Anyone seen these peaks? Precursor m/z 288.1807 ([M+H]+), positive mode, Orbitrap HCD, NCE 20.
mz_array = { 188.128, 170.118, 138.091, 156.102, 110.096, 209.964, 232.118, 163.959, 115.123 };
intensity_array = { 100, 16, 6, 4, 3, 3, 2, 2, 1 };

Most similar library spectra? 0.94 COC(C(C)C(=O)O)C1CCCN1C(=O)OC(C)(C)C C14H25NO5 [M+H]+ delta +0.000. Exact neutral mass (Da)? 287.1733. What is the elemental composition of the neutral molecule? C14H25NO5. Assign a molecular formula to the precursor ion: C14H26NO5+. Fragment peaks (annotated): 188.128 C9H18NO3+, 170.118 C9H16NO2+, 138.091 C8H12NO+. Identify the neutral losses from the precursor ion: C5H8O2 (a Boc group, as isobutene + CO2) to 188.128. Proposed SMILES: COC(=O)C(C)C(O)C1CCCN1C(=O)OC(C)(C)C. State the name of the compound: N-Boc-dolaproine-methyl.
